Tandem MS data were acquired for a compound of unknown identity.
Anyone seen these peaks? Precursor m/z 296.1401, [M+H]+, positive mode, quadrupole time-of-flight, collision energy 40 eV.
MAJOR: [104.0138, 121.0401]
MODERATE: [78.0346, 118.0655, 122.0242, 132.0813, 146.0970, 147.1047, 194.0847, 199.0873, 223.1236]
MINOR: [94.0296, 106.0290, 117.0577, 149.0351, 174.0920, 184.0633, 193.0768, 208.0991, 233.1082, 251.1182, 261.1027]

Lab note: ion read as [M+H]+, so M = 296.1401 - 1.0073 = 295.1328 Da.
Searched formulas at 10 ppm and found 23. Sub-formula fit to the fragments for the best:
C14H18FN3O3 -1.3 ppm, 79%
C17H17N3O2 +2.5 ppm, 91%
C10H14FN9O +7.8 ppm, 85%
C14H21N3O2S -8.9 ppm, 79%
m/z 233.1082 fits C16H13N2+ from C17H17N3O2 but has no sub-formula in C10H14FN9O.
Consensus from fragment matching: C17H17N3O2 (+2.5 ppm error, RDBE 11).
Sub-formulas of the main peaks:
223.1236 C15H15N2+, loss of C2H3NO2
194.0847 C13H10N2+, loss of C4H8NO2
147.1047 C10H13N+, loss of C7H5N2O2
146.0970 C10H12N+, loss of C7H6N2O2
132.0813 C9H10N+, loss of C8H8N2O2
121.0401 C6H5N2O+, loss of C11H13NO
118.0655 C8H8N+, loss of C9H10N2O2
104.0138 C6H2NO+, loss of C11H16N2O
78.0346 C5H4N+, loss of C12H14N2O2
Bond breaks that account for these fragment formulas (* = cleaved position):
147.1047 *N1CCc2cccc(CC)c21
146.0970 *N1CCc2cccc(CC)c21
132.0813 *Cc1cccc2c1N(*)CC2
121.0401 *c1cccc(C(N)=O)n1
Best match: CCc1cccc2c1N(C(=O)c1cccc(C(N)=O)n1)CC2 [C17H17N3O2]
